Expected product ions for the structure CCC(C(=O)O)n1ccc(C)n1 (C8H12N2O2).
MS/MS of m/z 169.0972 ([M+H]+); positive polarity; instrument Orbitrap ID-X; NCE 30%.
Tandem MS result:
- Low abundance: 169.0970 [C8H13N2O2+]
- Less abundant: 83.0600 [C4H7N2+] 95.0600 [C5H7N2+]
- Abundant: 123.0913 [C7H11N2+]
